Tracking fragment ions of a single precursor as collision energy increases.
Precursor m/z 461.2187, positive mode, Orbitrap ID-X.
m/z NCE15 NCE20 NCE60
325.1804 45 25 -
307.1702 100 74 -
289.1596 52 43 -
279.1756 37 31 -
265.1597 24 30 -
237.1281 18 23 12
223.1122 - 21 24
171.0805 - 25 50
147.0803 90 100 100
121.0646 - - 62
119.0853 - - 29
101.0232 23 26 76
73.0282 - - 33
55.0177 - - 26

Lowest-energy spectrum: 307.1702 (C21H23O2+) on top. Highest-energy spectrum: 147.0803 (C10H11O+) on top.
{"adduct": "[M+H]+", "fragments": "325.1804 C21H25O3+; 307.1702 C21H23O2+; 289.1596 C21H21O+; 279.1756 C20H23O+; 265.1597 C19H21O+; 237.1281 C17H17O+; 223.1122 C16H15O+; 171.0805 C12H11O+", "formula": "C25H32O8", "class": "Lipids and lipid-like molecules > Steroids and steroid derivatives > Pregnane steroids", "smiles": "CC12C=CC(=O)C=C1CCC1C2C(O)CC2(C)C1CCC2(O)C(=O)COC(=O)CCC(=O)O", "name": "Prednisolone hemisuccinate"}
